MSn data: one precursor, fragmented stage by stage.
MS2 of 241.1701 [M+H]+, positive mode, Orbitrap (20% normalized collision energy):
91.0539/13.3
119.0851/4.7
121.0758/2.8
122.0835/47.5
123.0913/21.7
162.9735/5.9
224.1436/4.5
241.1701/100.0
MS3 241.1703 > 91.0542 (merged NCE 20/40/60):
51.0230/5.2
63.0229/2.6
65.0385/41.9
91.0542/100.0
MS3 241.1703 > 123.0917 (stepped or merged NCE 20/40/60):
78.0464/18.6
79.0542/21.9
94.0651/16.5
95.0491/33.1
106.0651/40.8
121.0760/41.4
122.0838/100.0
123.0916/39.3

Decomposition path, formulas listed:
C16H21N2+ -(C9H14N2)-> C7H7+
C16H21N2+ -(C9H10)-> C7H11N2+
FORMULA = C16H20N2
CLASS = Benzenoids > Benzene and substituted derivatives > Phenylpropylamines
SMILES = Cc1ccc(NCCCc2ccccc2)c(N)c1
NAME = JSH-23
